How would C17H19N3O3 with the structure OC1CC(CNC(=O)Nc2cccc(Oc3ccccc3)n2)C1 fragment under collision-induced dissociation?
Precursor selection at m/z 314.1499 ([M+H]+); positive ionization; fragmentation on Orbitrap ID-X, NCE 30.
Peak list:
s (above 30% of base peak):
187.0867 [C11H11N2O+] 213.0660 [C12H9N2O2+]
m (5-30%):
67.0542 [C5H7+] 102.0914 [C5H12NO+] 314.1501 [C17H20N3O3+]
w (below 5%):
170.0602 [C11H8NO+]
